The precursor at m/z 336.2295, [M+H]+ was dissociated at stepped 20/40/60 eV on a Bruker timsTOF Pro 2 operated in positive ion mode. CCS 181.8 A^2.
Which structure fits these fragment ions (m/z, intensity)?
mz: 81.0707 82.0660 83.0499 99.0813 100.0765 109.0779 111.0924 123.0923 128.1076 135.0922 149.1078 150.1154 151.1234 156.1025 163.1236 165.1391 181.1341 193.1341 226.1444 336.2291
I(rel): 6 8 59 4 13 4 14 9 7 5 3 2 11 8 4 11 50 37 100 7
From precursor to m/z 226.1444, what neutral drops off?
C6H10N2
Anyone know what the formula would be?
C18H29N3O3
What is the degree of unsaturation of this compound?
6
Q: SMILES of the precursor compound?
Cc1nn(C)c(C)c1C1OCCC1CNC(=O)C1(O)CCCCC1
